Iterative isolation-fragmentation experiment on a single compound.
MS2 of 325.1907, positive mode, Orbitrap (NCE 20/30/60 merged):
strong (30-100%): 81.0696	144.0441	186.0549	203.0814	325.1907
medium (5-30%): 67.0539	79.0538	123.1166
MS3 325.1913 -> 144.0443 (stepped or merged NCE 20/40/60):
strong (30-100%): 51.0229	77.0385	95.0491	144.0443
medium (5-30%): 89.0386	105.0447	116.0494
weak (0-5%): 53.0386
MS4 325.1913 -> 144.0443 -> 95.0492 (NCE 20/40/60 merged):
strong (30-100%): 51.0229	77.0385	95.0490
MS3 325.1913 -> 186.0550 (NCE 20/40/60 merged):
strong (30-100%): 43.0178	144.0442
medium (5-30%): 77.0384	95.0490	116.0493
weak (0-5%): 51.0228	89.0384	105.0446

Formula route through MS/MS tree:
C20H25N2O2+ -(C11H19NO)-> C9H6NO+
C20H25N2O2+ -(C9H17N)-> C11H8NO2+
- Selected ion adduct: [M+H]+
- State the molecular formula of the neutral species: C20H24N2O2
- Enter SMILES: Cc1onc(-c2ccccc2)c1C(=O)NC(C)C1CC2CCC1C2
